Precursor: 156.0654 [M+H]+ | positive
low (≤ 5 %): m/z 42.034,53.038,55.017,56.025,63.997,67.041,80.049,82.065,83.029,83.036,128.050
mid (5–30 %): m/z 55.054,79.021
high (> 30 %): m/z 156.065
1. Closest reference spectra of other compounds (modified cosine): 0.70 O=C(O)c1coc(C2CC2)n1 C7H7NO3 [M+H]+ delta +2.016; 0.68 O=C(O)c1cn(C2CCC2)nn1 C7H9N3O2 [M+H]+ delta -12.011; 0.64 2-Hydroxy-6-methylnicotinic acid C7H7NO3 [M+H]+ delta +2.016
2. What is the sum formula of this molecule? C7H9NO3
3. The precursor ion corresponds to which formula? C7H10NO3+
4. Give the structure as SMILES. CCCc1coc(C(=O)O)n1
5. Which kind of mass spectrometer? Orbitrap ID-X, MSn scans merged into one pseudo-MS2
6. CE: merged NCE 20/40/45/60
